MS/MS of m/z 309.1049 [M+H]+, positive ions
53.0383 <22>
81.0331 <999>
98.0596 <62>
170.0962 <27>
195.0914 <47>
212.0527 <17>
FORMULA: C18H16N2OS
FRAGMENTS: 98.0596 C5H8NO+; 81.0331 C5H5O+
GROUPS: aniline nitrogen, benzene ring, furan
SMILES: S=C(NCc1ccco1)Nc1ccc(-c2ccccc2)cc1
INSTRUMENT: Orbitrap ID-X
COLLISION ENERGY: NCE 30%
